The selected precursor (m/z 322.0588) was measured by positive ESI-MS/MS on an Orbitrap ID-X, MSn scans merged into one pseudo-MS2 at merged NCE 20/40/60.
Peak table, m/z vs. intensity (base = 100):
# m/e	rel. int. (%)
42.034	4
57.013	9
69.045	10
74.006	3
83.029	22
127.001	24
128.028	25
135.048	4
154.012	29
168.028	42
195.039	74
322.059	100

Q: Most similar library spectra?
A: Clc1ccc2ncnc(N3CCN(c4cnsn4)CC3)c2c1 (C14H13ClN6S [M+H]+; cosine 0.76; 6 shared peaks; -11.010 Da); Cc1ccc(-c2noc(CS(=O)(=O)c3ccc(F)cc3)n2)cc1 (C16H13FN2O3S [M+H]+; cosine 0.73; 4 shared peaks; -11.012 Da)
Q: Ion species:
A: [M+H]+
Q: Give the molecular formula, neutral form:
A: C13H12FN5S2
Q: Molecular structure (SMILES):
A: s1c(N2CCN(c3cnsn3)CC2)nc2ccc(F)cc12
